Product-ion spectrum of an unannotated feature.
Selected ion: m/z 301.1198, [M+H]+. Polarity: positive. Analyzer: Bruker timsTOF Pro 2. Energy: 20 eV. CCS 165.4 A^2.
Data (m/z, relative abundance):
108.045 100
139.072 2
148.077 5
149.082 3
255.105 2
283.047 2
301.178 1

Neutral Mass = 300.1110
Precursor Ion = C16H17N2O4+
Fragments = 148.077 C9H10NO+; 108.045 C6H6NO+
Formula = C16H16N2O4
Rdbe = 10
Groups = carboxylic acid; amide; benzene ring
Smiles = Cn1ccc(C(=O)N2CCOc3ccccc3C2C(=O)O)c1
